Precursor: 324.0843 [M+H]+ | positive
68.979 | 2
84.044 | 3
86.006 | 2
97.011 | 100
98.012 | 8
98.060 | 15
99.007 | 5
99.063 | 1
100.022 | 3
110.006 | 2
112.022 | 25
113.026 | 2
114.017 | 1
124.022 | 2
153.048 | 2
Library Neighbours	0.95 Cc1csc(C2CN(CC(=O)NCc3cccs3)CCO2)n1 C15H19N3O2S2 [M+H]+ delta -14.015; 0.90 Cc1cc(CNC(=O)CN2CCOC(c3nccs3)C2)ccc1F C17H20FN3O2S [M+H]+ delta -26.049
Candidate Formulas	C14H17N3O2S2 (+2.5 ppm), C19H11F2NO2 (+3.8 ppm), C13H14ClN5O3 (-4.6 ppm), C10H14F5NO5 (-6.8 ppm), C10H17ClF3NO5 (+7.1 ppm); 72 CHNOPSFCl formulas within 10 ppm
Formula	C14H17N3O2S2
Fragments	112.022 C5H6NS+; 100.022 C4H6NS+; 98.060 C5H8NO+; 97.011 C5H5S+
Smiles	O=C(CN1CCOC(c2nccs2)C1)NCc1cccs1
Name	2-[2-(1,3-thiazol-2-yl)morpholin-4-yl]-N-[(thiophen-2-yl)methyl]acetamide
Instrument	Bruker timsTOF Pro 2
Collision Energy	60 eV
Ccs	173.2
